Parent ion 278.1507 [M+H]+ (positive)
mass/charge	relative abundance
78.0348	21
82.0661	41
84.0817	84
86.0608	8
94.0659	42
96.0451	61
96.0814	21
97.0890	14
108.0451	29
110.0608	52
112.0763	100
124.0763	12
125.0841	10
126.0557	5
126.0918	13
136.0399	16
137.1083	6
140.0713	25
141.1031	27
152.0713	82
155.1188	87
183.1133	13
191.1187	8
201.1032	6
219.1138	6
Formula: C14H19N3O3
Rdbe: 7
Smiles: CNC(=O)C1CCCN(C(=O)COc2cccnc2)C1
Instrument: Bruker timsTOF Pro 2
Collision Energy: 40 eV
Ccs: 162.1
